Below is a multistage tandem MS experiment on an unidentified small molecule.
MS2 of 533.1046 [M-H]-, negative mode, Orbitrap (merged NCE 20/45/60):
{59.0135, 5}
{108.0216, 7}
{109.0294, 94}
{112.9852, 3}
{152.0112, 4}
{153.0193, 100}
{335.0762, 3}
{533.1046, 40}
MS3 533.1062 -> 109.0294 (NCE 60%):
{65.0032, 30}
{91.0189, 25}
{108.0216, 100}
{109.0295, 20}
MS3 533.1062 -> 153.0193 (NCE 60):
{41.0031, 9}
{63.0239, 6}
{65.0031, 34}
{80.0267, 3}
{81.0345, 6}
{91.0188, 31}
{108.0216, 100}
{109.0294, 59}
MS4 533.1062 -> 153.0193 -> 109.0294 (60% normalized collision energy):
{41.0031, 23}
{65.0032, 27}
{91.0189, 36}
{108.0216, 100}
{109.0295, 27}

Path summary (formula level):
C22H26ClO13- -(C16H21ClO11)-> C6H5O2-
C22H26ClO13- -(C15H21ClO9)-> C7H5O4- -(CO2)-> C6H5O2-
{"formula": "C22H27ClO13", "class": "Organic oxygen compounds > Organooxygen compounds > Carbohydrates and carbohydrate conjugates", "smiles": "O=C(OC1C2CC3OCC(O)(C1Cl)C2C(OC1OC(CO)C(O)C(O)C1O)O3)c1ccc(O)c(O)c1"}
